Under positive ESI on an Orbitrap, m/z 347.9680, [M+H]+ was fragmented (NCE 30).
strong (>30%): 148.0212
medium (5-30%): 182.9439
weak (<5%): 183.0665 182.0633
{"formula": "C15H10BrNO2S", "smiles": "O=C(OCc1nc2ccccc2s1)c1cccc(Br)c1"}
